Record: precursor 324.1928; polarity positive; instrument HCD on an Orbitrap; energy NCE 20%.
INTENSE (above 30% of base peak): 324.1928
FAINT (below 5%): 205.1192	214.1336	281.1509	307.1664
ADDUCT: [M+H]+
CANDIDATE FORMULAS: C9H22F5N7 (-0.5 ppm), C17H21N7 (-1.0 ppm), C16H31ClFNS (+1.7 ppm), C14H30NO5P (-2.0 ppm), C14H30FN3S2 (-3.1 ppm); 12 CHNOPSFCl formulas within 5 ppm
FORMULA: C17H21N7
PRECURSOR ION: C17H22N7+
GROUPS: primary amine; aniline nitrogen; benzene ring; piperazine; pyrazole; pyrimidine
SMILES: NCCn1ncc2c(N3CCN(c4ccccc4)CC3)ncnc21
